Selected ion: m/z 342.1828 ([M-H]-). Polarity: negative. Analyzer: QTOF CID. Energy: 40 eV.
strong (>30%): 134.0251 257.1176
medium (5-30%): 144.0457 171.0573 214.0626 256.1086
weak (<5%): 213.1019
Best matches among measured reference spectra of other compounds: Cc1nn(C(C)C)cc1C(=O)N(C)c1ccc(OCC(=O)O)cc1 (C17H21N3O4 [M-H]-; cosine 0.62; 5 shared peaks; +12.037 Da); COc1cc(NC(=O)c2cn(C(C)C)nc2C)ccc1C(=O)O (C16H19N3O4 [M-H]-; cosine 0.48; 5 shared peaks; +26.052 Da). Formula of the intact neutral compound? C19H25N3O3. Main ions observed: 256.1086 C14H14N3O2-, 214.0626 C11H8N3O2-, 144.0457 C9H6NO-, 134.0251 C7H4NO2-. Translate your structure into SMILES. O1CCC(COc2ccc(NC(=O)c3cc(C(C)C)nn3C)cc2)C1.
